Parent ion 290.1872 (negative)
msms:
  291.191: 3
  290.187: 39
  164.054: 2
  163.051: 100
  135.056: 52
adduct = [M-H]-
formula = C16H25N3O2
precursor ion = C16H24N3O2-
fragments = 163.051 C8H7N2O2-; 135.056 C7H7N2O-
smiles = Cc1nc(C)c(CC(=O)N(C)CC2CCCCC2)c(=O)[nH]1
instrument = Bruker timsTOF Pro 2
collision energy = stepped 20/40/60 eV
ccs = 169.6
